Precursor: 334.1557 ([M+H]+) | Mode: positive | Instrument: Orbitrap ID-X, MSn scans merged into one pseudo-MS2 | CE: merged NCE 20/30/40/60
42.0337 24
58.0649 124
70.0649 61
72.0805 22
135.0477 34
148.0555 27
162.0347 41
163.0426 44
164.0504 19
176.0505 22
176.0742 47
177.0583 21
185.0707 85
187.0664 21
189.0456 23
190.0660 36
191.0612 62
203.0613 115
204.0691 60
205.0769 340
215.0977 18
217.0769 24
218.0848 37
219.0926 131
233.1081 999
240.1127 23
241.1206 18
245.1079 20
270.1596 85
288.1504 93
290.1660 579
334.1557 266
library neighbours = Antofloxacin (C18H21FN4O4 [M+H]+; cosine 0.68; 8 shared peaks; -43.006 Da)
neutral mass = 333.1489
candidate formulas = C13H19N9S (0.0 ppm), C17H20FN3O3 (-1.3 ppm), C10H26ClFN5O2P (-3.7 ppm), C11H26Cl2FN5O (-4.3 ppm), C10H25F2N5OS2 (+4.7 ppm); 25 CHNOPSFCl formulas within 5 ppm
formula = C17H20FN3O3
fragments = 290.1660 C16H21FN3O+; 233.1081 C13H14FN2O+; 205.0769 C11H10FN2O+
neutral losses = CO2 (carbon dioxide) to 290.1660
name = Pefloxacin
smiles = CCn1cc(C(=O)O)c(=O)c2cc(F)c(N3CCN(C)CC3)cc21
